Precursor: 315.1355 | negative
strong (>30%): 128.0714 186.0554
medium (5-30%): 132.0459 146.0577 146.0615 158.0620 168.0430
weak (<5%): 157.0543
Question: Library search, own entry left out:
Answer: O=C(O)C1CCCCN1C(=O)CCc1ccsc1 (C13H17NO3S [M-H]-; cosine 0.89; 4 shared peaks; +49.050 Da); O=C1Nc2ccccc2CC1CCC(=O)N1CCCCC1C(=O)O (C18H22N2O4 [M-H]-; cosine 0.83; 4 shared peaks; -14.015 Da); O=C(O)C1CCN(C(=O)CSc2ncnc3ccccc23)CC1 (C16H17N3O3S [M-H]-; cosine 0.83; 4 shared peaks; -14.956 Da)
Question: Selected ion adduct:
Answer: [M-H]-
Question: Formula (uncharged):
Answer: C17H20N2O4
Question: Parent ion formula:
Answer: C17H19N2O4-
Question: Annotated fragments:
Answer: 186.0554 C11H8NO2-, 158.0620 C10H8NO-, 146.0615 C9H8NO-, 132.0459 C8H6NO-, 128.0714 C6H10NO2-
Question: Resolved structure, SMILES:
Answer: O=C(O)C1CCCCN1C(=O)CN1C(=O)CCc2ccccc21
Question: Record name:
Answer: 1-[2-(2-oxo-1,2,3,4-tetrahydroquinolin-1-yl)acetyl]piperidine-2-carboxylic acid
Question: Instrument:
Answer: Bruker timsTOF Pro 2
Question: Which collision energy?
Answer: 40 eV
Question: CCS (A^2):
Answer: 188.3
